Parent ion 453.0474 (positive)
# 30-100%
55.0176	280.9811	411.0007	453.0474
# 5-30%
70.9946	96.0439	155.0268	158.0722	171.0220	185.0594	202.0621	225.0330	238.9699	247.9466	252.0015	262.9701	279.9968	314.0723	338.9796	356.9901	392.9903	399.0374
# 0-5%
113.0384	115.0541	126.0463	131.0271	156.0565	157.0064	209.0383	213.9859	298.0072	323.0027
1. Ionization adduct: [M+H]+
2. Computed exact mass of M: 452.0405
3. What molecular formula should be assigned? C19H21BrN2O4S
4. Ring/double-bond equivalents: 10
5. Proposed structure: c1cc(Br)cc(C2C(C(=O)OC(C)C)=C(C)N=C3SCCC(=O)N32)c1OC
6. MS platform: Orbitrap ID-X, MSn scans merged into one pseudo-MS2
7. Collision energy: merged NCE 20/30/40/60
